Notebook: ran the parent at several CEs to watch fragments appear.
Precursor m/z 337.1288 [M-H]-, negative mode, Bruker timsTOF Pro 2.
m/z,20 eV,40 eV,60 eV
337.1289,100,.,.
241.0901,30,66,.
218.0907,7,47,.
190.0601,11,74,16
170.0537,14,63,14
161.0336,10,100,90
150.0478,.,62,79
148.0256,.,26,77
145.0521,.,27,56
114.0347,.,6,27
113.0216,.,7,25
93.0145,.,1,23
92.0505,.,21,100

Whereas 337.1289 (C16H16F3N4O-) is the most intense fragment under gentle conditions, 92.0505 (C6H6N-) prevails under harsh ones.
Question: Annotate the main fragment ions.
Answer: 241.0901 C10H11F2N4O-; 218.0907 C9H11F3N3-; 190.0601 C7H7F3N3-; 170.0537 C7H6F2N3-; 161.0336 C6H4F3N2-; 150.0478 C7H5FN3-; 148.0256 C5H3F3N2-; 114.0347 C8H4N-
Question: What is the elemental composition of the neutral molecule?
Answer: C16H17F3N4O
Question: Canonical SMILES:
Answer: O=C(CCN1CCc2[nH]nc(C(F)(F)F)c2C1)Nc1ccccc1
